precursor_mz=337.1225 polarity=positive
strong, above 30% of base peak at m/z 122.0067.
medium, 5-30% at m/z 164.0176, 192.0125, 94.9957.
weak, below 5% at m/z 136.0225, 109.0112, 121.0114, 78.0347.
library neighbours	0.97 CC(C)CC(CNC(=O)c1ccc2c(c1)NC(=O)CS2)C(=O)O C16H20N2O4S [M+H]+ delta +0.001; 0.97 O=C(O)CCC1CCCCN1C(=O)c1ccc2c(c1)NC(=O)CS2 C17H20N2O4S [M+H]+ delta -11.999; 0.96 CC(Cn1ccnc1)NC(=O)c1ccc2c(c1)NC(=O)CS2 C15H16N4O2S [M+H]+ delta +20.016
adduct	[M+H]+
candidate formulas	C16H20N2O4S (+2.5 ppm), C8H16F4N6O4 (-5.0 ppm), C15H19F3O5 (-9.6 ppm); 79 CHNOPSFCl formulas within 10 ppm
formula	C16H20N2O4S
fragments	192.0125 C9H6NO2S+, 164.0176 C8H6NOS+, 122.0067 C6H4NS+
smiles	CC(C)CN(CCC(=O)O)C(=O)c1ccc2c(c1)NC(=O)CS2
instrument	Bruker timsTOF Pro 2
collision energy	60 eV
ccs	181.5
